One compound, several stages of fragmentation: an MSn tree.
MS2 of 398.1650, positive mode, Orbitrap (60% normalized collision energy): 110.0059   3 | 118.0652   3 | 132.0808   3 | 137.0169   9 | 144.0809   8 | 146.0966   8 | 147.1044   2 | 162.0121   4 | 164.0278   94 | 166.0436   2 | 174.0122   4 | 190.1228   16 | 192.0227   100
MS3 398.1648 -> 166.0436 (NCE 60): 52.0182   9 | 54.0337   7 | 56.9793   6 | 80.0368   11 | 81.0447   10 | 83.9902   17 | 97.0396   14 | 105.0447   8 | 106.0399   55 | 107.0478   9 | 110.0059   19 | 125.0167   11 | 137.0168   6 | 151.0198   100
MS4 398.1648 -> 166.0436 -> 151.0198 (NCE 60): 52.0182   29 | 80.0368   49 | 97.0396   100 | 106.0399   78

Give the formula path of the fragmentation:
C20H24N5O2S+ -(C13H16N2O2)-> C7H8N3S+ -(CH3)-> C6H5N3S+
Q: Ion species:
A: [M+H]+
Q: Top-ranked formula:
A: C20H23N5O2S
Q: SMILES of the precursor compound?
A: CNc1c(C(=O)NCCc2ccccc2N2CCOCC2)sc2nccnc12
